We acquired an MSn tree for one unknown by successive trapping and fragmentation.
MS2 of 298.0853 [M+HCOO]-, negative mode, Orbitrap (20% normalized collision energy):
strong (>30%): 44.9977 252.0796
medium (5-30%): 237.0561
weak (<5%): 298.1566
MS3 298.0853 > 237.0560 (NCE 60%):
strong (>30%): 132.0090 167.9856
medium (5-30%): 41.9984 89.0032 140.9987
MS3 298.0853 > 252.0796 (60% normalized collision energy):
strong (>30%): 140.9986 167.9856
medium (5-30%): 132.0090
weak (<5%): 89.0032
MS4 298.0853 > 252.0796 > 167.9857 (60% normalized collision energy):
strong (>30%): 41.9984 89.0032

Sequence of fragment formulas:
C14H17ClNO4- -(C2H5O2)-> C12H12ClNO2-
C14H17ClNO4- -(CH2O2)-> C13H15ClNO2- -(C6H12)-> C7H3ClNO2-
FORMULA: C13H16ClNO2
SMILES: c1c(NC(=O)C2CC2(C)C)ccc(OC)c1Cl
